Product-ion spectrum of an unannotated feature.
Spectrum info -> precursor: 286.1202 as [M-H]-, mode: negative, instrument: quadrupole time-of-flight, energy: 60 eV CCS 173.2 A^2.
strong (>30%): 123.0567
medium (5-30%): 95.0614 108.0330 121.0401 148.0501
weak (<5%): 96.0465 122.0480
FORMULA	C15H17N3O3
SMILES	Cc1nc(C(=O)NC(CO)c2ccccc2)c(=O)[nH]c1C
